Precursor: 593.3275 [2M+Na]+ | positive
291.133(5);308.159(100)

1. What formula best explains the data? C13H23N3O4
2. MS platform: Bruker timsTOF Pro 2
3. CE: 20 eV
4. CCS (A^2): 255.0
